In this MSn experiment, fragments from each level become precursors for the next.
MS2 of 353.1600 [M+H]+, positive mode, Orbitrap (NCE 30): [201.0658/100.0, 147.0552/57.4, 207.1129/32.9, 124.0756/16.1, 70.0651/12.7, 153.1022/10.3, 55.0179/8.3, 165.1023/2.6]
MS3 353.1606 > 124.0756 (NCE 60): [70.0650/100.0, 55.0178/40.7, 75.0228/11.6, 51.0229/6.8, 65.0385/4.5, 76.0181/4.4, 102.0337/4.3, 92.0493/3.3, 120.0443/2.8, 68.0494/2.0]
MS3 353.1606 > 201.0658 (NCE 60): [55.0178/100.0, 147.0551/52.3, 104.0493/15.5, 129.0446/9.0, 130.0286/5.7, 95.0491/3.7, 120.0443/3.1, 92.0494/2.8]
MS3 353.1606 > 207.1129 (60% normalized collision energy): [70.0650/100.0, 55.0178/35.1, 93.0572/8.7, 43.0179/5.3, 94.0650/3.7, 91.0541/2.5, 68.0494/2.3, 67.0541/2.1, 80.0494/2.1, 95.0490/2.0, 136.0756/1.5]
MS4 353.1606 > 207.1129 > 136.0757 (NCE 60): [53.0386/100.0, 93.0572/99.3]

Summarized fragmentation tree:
C19H21N4O3+ -(C12H11N3O2)-> C7H10NO+
C19H21N4O3+ -(C8H12N2O)-> C11H9N2O2+
C19H21N4O3+ -(C8H6N2O)-> C11H15N2O2+ -(C3H5NO)-> C8H10NO+
- What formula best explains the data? C19H20N4O3
- Structure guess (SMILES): N1(C(=O)CCn2cnc3ccccc3c2=O)CCCC1c1cc(C)on1
